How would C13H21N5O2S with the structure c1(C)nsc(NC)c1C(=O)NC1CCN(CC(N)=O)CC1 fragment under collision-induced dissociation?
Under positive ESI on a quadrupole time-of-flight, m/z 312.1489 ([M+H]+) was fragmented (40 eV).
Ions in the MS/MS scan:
high (over 30%): 155.0280
mid (5 to 30%): 86.0063 87.0553 96.0815 114.0009 141.1032 157.0241 158.1302
CCS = 174.2
